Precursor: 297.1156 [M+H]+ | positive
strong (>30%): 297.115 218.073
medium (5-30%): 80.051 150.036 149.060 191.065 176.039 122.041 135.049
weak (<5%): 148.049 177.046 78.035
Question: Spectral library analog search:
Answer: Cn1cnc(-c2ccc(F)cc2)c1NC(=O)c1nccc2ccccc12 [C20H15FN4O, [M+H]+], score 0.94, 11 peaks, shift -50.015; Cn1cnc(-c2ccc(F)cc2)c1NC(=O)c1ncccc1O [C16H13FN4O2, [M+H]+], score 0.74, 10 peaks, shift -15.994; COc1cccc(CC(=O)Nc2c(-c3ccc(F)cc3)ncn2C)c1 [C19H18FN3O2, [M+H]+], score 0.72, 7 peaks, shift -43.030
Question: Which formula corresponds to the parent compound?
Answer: C16H13FN4O
Question: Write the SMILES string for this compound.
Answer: c1ccnc(C(=O)Nc2c(-c3ccc(F)cc3)ncn2C)c1
Question: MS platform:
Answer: Bruker timsTOF Pro 2
Question: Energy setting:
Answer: stepped 20/40/60 eV
Question: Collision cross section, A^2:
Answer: 169.2
